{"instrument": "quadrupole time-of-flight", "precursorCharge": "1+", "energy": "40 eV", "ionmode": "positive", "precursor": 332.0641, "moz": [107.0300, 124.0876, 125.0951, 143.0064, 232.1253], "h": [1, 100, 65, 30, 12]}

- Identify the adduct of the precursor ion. [M+H]+
- Possible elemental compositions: C9H17NO10S (-1.5 ppm), C13H15ClFN3O2S (+3.2 ppm), C19H7F2N3O (+3.3 ppm), C9H13F3N3O5P (+7.0 ppm); 85 CHNOPSFCl formulas within 10 ppm
- Determine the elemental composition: C13H15ClFN3O2S
- Label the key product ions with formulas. 143.0064 C7H5ClF+
- Contained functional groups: sulfone, benzene ring, aryl fluoride, aryl chloride
- Output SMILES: CCc1nnc(CS(=O)(=O)Cc2ccc(F)cc2Cl)n1C
